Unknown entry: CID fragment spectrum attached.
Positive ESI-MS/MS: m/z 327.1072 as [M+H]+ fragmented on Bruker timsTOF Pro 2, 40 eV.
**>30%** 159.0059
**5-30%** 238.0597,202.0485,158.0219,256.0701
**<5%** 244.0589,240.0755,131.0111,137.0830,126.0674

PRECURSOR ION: C14H14F3N4O2+
FORMULA: C14H13F3N4O2
GROUPS: amide; benzene ring; morpholine; aryl fluoride
SMILES: Cc1n[nH]c(C2CN(C(=O)c3c(F)ccc(F)c3F)CCO2)n1
